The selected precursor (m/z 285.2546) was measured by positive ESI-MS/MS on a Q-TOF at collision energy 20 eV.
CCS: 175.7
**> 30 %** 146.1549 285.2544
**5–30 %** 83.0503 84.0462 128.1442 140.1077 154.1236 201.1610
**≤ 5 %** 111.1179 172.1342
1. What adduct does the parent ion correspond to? [M+H]+
2. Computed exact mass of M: 284.2464
3. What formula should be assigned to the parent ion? C16H33N2O2+
4. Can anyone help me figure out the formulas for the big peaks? 201.1610 C10H21N2O2+, 172.1342 C9H18NO2+, 154.1236 C9H16NO+, 146.1549 C8H20NO+, 140.1077 C8H14NO+, 128.1442 C8H18N+, 84.0462 C4H6NO+, 83.0503 C5H7O+
5. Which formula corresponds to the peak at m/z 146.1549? C8H20NO+
6. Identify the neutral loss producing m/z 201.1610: C6H12
7. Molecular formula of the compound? C16H32N2O2
8. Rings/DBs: 2
9. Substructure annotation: alcohol; urea
10. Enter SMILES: CC(C)CC(CCO)CNC(=O)N1CC(C)(C)C1(C)C
11. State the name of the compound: N-[4-hydroxy-2-(2-methylpropyl)butyl]-2,2,3,3-tetramethylazetidine-1-carboxamide
